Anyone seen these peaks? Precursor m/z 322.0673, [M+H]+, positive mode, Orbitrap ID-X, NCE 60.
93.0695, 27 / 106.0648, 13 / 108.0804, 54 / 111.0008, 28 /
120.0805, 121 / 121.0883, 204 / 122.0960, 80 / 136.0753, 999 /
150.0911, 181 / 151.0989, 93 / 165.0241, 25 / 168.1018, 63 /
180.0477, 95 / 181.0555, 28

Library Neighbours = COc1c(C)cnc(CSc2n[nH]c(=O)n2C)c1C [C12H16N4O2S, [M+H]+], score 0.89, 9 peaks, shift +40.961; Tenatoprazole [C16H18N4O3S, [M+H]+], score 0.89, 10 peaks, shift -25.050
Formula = C14H15N3O2S2
Fragments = 180.0477 C9H10NOS+, 150.0911 C9H12NO+, 136.0753 C8H10NO+, 121.0883 C8H11N+, 120.0805 C8H10N+
Smiles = COc1c(C)cnc(C[S+]([O-])c2nc3sccc3[nH]2)c1C
